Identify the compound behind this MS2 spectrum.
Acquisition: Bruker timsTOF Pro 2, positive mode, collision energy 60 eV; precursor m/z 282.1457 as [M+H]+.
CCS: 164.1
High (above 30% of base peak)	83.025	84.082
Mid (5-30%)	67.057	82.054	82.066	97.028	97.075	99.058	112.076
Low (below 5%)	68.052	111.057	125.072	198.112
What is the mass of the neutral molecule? 281.1376
Formula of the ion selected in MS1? C13H20N3O4+
Key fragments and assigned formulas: 112.076 C6H10NO+; 99.058 C4H7N2O+; 97.075 C5H9N2+; 97.028 C5H5O2+; 84.082 C5H10N+; 83.025 C3H3N2O+; 82.066 C5H8N+; 82.054 C4H6N2+
Q: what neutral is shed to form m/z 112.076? C7H10N2O3
Formula: C13H19N3O4
Rings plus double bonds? 6
Proposed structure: Cc1noc(CCCC(=O)N2CCC(C)(C(=O)O)C2)n1
